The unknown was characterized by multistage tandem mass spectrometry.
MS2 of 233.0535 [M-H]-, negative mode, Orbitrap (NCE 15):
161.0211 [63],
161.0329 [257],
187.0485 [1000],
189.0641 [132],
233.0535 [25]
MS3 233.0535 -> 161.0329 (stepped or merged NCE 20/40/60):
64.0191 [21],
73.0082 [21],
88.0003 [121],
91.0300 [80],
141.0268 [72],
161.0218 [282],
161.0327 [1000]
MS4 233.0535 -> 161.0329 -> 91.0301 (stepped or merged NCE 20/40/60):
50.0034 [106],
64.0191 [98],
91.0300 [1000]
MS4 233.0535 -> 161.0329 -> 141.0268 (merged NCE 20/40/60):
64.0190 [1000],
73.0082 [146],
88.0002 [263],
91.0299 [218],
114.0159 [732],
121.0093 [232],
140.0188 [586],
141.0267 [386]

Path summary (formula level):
C9H8F3N2O2- -(C3H4O2)-> C6H4F3N2- -(CHF3)-> C5H3N2-
C9H8F3N2O2- -(C3H4O2)-> C6H4F3N2- -(FH)-> C6H3F2N2-
MolecularFormula: C9H9F3N2O2. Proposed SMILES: O=C(O)C1CCCn2cc(C(F)(F)F)nc21.
